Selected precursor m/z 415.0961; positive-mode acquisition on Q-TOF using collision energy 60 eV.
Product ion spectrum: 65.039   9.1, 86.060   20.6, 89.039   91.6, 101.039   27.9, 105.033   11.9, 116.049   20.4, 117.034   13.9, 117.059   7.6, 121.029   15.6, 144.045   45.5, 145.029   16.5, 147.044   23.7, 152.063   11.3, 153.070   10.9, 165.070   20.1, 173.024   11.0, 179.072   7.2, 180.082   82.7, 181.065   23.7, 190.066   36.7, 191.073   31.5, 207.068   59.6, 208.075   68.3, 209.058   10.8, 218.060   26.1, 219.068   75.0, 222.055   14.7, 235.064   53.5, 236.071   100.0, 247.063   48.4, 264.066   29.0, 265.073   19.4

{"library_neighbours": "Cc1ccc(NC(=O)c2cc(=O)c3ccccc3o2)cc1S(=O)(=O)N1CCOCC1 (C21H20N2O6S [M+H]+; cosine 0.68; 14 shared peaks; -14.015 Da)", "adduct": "[M+H]+", "formula": "C20H18N2O6S", "fragments": "264.066 C16H10NO3+; 236.071 C15H10NO2+; 218.060 C15H8NO+; 147.044 C9H7O2+; 145.029 C9H5O2+; 144.045 C9H6NO+; 101.039 C8H5+; 86.060 C4H8NO+", "smiles": "c1(C(=O)Nc2ccc(S(=O)(=O)N3CCOCC3)cc2)cc(=O)c2ccccc2o1"}
